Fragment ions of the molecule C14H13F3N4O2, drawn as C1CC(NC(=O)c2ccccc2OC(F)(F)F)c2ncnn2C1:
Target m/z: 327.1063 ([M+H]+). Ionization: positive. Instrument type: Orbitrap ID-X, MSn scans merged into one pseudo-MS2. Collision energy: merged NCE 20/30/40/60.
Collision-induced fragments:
68.049=245 <C4H6N+>; 74.015=192; 75.023=974 <C6H3+>; 113.040=509; 122.071=999 <C6H8N3+>; 123.024=528 <C7H4FO+>; 123.035=342; 189.016=374 <C8H4F3O2+>
